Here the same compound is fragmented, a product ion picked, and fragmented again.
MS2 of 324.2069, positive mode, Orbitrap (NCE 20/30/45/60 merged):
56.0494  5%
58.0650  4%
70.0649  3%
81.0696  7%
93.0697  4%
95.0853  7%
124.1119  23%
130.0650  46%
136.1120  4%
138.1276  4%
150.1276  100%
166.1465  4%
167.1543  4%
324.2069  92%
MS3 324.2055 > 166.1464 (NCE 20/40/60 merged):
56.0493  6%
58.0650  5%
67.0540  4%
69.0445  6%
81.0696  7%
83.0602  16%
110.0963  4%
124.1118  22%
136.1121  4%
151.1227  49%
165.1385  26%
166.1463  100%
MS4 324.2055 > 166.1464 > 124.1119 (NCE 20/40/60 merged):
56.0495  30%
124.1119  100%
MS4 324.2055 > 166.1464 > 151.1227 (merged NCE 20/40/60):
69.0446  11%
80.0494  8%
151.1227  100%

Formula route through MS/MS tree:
C20H26N3O+ -(C10H8NO)-> C10H18N2+ -(C2H4N)-> C8H14N+
C20H26N3O+ -(C10H8NO)-> C10H18N2+ -(CH3)-> C9H15N2+
ADDUCT	[M+H]+
FORMULA	C20H25N3O
SMILES	O=C(Cc1c[nH]c2ccccc12)N1CC(N2CC3CCCC3C2)C1
NAME	2-(1H-indol-3-yl)-1-(3-{octahydrocyclopenta[c]pyrrol-2-yl}azetidin-1-yl)ethan-1-one
